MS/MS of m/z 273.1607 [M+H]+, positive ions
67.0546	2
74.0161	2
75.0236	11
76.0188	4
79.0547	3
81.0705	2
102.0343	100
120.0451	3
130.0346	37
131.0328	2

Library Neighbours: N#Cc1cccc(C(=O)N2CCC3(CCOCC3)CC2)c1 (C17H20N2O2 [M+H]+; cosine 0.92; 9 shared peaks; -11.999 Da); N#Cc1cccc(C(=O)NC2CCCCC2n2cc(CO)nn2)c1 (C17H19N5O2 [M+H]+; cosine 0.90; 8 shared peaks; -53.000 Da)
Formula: C16H20N2O2
Groups: amide, nitrile, benzene ring
Smiles: CC(C)C1OCCC1CNC(=O)c1ccc(C#N)cc1
Instrument: Bruker timsTOF Pro 2
Collision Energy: 60 eV
